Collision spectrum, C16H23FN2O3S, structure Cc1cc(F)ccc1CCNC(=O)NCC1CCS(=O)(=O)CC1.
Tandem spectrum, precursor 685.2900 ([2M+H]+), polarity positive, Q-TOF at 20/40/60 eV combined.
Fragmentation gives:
137.076 (155) [C9H10F+] 154.103 (85) [C9H13FN+] 164.075 (696) [C6H14NO2S+] 343.149 (1000) [C16H24FN2O3S+]
